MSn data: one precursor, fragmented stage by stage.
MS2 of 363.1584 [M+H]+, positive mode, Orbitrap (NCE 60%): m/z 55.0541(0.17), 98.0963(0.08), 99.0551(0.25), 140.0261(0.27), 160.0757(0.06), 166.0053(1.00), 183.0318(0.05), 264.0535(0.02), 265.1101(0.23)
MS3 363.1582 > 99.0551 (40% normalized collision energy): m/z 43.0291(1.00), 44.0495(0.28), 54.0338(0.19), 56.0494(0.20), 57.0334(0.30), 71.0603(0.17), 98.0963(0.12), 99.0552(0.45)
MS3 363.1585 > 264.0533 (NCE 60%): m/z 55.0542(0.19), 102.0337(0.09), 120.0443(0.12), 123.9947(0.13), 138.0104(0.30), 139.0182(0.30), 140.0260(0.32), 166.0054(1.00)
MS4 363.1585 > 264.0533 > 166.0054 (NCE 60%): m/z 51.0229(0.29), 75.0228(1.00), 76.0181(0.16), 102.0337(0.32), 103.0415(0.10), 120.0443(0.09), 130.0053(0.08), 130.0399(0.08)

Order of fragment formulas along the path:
C18H24ClN4O2+ -(C14H17ClN2O)-> C4H7N2O+
C18H24ClN4O2+ -(C6H13N)-> C12H11ClN3O2+ -(C4H6N2O)-> C8H5ClNO+
Neutral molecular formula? C18H23ClN4O2
Best-matching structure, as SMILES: CCc1nnc(CNc2ccc(C(=O)N3CCCCC3C)c(Cl)c2)o1
